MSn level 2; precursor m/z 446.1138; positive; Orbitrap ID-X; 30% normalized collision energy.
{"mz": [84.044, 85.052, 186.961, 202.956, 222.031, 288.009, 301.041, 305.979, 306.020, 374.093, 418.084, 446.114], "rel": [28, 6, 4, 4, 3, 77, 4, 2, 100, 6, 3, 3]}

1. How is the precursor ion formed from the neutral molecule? [M+H]+
2. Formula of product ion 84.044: C4H6NO+
3. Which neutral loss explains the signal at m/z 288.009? C7H14N2O2
4. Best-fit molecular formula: C18H24ClN3O6S
5. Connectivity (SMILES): CCOC(=O)N1CCN(C(=O)c2ccc(Cl)c(S(=O)(=O)N3CCOCC3)c2)CC1
